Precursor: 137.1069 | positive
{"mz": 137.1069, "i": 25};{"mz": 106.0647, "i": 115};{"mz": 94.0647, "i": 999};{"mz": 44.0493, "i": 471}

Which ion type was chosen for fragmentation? [M+H]+
Monoisotopic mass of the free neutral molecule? 136.1000
Q: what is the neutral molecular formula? C8H12N2
Fragment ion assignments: 106.0647 C7H8N+; 94.0647 C6H8N+; 44.0493 C2H6N+
NP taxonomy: Alkaloids / Nicotinic acid alkaloids / Pyridine alkaloids
Compound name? betahistine
Any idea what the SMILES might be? CNCCc1ccccn1
Organisms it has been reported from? Caenorhabditis elegans
MS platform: Orbitrap ID-X
Which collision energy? 30% (normalized)
